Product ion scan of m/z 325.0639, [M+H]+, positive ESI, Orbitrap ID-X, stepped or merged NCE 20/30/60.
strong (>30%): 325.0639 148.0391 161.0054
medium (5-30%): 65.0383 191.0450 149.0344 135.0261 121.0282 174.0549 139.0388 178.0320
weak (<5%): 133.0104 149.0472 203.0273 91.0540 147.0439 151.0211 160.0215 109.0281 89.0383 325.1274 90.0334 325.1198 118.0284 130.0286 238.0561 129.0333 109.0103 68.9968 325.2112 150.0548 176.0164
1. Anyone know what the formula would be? C17H12N2O3S
2. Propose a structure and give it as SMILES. O=C(NN=Cc1ccc2c(c1)OCO2)c1csc2ccccc12
3. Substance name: N'-(1,3-benzodioxol-5-ylmethylene)-1-benzothiophene-3-carbohydrazide
